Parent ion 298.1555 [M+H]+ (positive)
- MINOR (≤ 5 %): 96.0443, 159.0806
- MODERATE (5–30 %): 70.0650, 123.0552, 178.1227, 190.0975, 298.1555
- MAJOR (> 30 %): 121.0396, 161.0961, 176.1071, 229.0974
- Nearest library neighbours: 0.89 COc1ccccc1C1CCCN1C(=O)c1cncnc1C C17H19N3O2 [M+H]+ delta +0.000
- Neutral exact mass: 297.1477
- What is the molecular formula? C17H19N3O2
- Interpreted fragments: 176.1071 C11H14NO+, 161.0961 C11H13O+, 121.0396 C6H5N2O+
- SMILES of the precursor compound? COc1ccc(C2CCCN2C(=O)c2cncnc2C)cc1
- Instrument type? Orbitrap ID-X
- Energy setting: 30% (normalized)
